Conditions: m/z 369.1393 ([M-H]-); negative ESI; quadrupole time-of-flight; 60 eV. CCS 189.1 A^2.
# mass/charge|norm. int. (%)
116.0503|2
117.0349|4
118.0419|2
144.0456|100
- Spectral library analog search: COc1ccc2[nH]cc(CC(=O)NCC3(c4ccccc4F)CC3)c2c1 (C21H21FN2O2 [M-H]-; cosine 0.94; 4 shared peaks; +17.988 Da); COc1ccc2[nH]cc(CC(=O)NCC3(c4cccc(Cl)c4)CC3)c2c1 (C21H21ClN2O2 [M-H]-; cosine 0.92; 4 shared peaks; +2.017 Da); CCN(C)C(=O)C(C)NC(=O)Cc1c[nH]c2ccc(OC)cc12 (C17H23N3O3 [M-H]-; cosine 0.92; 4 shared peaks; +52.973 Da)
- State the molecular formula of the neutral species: C19H22N4O2S
- Which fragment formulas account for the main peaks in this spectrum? 144.0456 C9H6NO-, 117.0349 C8H5O-
- Which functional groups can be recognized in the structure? amide, methoxy, benzene ring, indole, piperidine, thiazole
- SMILES: COc1ccc2[nH]cc(CC(=O)NC3CCN(c4nccs4)CC3)c2c1
